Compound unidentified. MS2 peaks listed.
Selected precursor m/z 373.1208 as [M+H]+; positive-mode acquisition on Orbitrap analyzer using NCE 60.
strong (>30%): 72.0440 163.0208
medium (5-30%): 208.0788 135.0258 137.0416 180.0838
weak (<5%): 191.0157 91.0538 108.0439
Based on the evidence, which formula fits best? C19H20N2O4S
Output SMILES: c1(C(=O)N(C)C)cc2c(s1)CCC(C(=O)Nc1ccc3c(c1)OCO3)C2
Compound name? N5-(2H-1,3-BENZODIOXOL-5-YL)-N2,N2-DIMETHYL-4,5,6,7-TETRAHYDRO-1-BENZOTHIOPHENE-2,5-DICARBOXAMIDE
